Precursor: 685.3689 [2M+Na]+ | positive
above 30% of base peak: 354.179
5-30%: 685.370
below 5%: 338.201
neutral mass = 331.1896
formula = C18H25N3O3
precursor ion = C36H50N6NaO6+
fragments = 354.179 C18H25N3NaO3+
instrument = Bruker timsTOF Pro 2
collision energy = 20 eV
ccs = 255.0
